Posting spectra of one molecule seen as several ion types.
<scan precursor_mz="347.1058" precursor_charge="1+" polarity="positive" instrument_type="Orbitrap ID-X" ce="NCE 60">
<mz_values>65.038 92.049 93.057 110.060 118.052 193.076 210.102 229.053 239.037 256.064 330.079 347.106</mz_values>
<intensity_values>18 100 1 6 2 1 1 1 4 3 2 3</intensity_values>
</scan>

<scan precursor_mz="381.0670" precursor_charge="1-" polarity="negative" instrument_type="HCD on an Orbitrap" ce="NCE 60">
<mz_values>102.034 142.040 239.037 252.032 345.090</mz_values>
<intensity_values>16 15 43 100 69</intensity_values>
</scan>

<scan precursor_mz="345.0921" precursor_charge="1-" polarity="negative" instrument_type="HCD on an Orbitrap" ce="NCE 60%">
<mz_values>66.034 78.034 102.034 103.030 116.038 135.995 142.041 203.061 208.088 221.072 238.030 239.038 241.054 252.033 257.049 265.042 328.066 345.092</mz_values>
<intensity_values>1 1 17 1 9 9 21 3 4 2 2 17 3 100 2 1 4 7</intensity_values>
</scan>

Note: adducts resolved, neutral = 346.0985 from 347.1058 as [M+H]+, 346.0976 from 381.0670 as [M+Cl]-, 346.0994 from 345.0921 as [M-H]-.
Which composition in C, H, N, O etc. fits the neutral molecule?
C20H15ClN4
Fragment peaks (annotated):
from the [M+H]+ precursor, 239.037 C14H8ClN2+; 92.049 C6H6N+
In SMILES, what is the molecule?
Clc1ccc(-c2nc(NCc3cccnc3)c3ccccc3n2)cc1
